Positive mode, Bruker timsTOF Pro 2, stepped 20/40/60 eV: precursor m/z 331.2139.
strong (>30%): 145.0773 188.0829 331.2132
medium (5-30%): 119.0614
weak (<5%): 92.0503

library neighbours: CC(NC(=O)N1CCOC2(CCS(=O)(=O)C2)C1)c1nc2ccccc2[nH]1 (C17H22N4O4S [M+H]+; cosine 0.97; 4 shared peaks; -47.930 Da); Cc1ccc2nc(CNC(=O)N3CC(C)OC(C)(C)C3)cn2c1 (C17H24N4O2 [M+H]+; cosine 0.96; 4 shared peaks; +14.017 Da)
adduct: [M+H]+
formula: C18H26N4O2
smiles: n1c(CNC(=O)N2CC(C)(C)OC(C)(C)C2)cn2ccc(C)cc12
